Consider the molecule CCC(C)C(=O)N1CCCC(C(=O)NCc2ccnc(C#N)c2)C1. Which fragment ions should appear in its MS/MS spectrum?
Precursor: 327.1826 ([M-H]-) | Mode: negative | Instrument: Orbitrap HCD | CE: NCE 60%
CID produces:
mz:103.0297; abundance:100; ion:C6H3N2- | mz:41.9981; abundance:11; ion:CNO- | mz:100.0764; abundance:8; ion:C5H10NO- | mz:132.0562; abundance:8; ion:C7H6N3- | mz:126.0919; abundance:5; ion:C7H12NO- | mz:131.0610; abundance:5; ion:C8H7N2- | mz:243.1246; abundance:4; ion:C13H15N4O- | mz:158.0354; abundance:4; ion:C8H4N3O- | mz:147.0195; abundance:3 | mz:141.0453; abundance:3; ion:C9H5N2- | mz:110.0607; abundance:3; ion:C6H8NO- | mz:174.0667; abundance:2; ion:C9H8N3O-
